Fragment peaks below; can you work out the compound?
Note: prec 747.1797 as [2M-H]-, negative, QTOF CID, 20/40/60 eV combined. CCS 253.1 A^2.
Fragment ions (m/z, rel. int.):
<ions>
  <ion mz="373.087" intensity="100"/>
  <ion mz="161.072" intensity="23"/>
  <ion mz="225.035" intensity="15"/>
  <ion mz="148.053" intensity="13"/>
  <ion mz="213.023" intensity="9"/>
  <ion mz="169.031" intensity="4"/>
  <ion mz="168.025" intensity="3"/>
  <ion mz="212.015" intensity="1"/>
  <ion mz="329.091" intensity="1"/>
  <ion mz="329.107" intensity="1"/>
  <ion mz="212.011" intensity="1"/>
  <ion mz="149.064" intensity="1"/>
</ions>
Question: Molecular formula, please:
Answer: C18H18N2O5S
Question: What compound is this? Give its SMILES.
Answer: C(=O)(O)c1cc(C)c(C)c(S(=O)(=O)N2CC(=O)N(C)c3ccccc32)c1
